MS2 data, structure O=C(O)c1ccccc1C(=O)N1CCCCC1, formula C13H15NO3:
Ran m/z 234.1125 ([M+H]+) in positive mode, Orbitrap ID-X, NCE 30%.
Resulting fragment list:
strong (>30%): 86.0963 149.0233 160.0393 216.1020
medium (5-30%): 133.0285
weak (<5%): 148.0395
